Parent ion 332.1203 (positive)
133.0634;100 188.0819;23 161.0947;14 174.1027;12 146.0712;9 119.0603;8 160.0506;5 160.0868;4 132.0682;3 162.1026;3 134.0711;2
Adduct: [M+H]+
Candidate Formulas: C17H15F2N3O2 (-0.6 ppm), C9H19F2N5O4S (+1.3 ppm), C12H21N5O2S2 (-1.9 ppm), C19H19ClFNO (-2.7 ppm), C13H24Cl2FNO3 (+3.9 ppm); 33 CHNOPSFCl formulas within 5 ppm
Formula: C17H15F2N3O2
Fragments: 188.0819 C10H10N3O+; 161.0947 C9H11N3+; 133.0634 C7H7N3+
Name: 2-(2,4-difluorophenoxy)-N-(1-ethyl-1H-benzimidazol-2-yl)acetamide
Smiles: CCn1c(NC(=O)COc2ccc(F)cc2F)nc2ccccc21
Instrument: Orbitrap ID-X
Collision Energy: 60% (normalized)
